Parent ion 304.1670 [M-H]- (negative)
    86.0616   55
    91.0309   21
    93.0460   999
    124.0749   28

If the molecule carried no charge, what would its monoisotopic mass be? 305.1739
What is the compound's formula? C16H23N3O3
Elemental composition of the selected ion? C16H22N3O3-
Which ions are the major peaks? 93.0460 C5H5N2-, 86.0616 C4H8NO-
Which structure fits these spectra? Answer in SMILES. CC(C)(CC1CCCN(c2cccc(C(=O)O)n2)C1)C(N)=O
Which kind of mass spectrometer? Bruker timsTOF Pro 2
Energy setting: 60 eV
Collision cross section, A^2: 172.9
